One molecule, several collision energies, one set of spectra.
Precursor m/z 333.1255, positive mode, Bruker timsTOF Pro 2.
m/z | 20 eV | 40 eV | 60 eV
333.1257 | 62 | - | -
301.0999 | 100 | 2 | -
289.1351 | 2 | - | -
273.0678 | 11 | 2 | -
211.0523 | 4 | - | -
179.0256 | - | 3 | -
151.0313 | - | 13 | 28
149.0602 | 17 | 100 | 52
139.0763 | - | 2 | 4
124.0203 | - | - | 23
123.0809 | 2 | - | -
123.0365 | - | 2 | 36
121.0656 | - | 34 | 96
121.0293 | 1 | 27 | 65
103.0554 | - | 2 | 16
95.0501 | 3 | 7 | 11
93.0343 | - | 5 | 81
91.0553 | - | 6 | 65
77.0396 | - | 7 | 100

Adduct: [M+H]+
Formula: C17H17FN2O4
Name: methyl N-[5-(3-ethoxybenzamido)-2-fluorophenyl]carbamate
Smiles: CCOc1cccc(C(=O)Nc2ccc(F)c(NC(=O)OC)c2)c1
